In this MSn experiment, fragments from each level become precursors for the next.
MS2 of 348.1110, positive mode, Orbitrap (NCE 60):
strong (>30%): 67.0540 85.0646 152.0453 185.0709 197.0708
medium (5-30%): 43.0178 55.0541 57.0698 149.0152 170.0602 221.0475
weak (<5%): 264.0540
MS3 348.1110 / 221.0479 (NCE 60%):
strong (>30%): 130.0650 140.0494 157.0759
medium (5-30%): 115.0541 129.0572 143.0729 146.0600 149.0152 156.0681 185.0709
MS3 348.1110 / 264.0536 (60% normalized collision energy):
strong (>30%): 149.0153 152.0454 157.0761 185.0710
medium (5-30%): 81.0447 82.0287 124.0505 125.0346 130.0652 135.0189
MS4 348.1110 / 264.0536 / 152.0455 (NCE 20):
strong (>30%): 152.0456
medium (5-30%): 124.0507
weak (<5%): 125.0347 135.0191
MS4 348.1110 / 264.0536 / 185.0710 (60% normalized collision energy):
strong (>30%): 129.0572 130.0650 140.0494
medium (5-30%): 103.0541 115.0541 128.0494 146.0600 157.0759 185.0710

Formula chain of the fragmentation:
C17H19ClN3O3+, minus C6H9NO2 gives C11H10ClN2O+
C17H19ClN3O3+, minus C5H8O gives C12H11ClN3O2+, minus C6H5Cl gives C6H6N3O2+
C17H19ClN3O3+, minus C5H8O gives C12H11ClN3O2+, minus CH2ClNO gives C11H9N2O+
1. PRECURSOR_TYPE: [M+H]+
2. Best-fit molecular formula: C17H18ClN3O3
3. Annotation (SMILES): C1COC(CN2CC3=C(C2=O)C(c2ccccc2Cl)NC(=O)N3)C1
